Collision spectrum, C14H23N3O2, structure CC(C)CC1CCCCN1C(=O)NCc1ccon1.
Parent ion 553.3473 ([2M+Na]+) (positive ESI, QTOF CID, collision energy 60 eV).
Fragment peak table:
147.0173 = 22 | 164.1415 = 3 | 168.1386 = 14 | 219.1462 = 3 | 288.1692 = 100
